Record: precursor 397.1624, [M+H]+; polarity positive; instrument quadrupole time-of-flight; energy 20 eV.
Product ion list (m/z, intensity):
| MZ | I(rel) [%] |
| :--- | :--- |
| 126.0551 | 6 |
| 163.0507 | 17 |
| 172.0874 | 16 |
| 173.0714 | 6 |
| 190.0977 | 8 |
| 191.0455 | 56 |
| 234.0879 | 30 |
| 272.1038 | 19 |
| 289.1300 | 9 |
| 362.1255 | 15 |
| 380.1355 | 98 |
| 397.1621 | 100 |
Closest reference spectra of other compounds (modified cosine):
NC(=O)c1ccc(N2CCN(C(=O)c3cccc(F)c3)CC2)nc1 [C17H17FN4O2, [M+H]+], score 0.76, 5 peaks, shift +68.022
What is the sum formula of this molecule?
C19H20N6O4
Interpreted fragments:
380.1355 C19H18N5O4+; 234.0879 C11H12N3O3+; 191.0455 C9H7N2O3+; 172.0874 C10H10N3+; 163.0507 C8H7N2O2+
Hydrogen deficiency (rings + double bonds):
13
Assigned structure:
NC(=O)c1cccnc1N1CCN(C(=O)CCc2nc(-c3ccoc3)no2)CC1
